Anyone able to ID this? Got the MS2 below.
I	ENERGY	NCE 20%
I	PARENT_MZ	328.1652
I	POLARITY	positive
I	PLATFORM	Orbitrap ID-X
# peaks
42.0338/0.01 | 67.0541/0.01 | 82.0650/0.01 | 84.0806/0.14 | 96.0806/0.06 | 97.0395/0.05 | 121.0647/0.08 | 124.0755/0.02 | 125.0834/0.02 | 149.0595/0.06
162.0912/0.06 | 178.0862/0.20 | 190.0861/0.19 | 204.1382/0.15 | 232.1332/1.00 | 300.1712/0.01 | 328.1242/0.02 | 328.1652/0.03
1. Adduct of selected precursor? [M+H]+
2. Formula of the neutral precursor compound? C18H21N3O3
3. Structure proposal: Cc1cccc(OCC(=O)N2CCC(Oc3cnccn3)CC2)c1
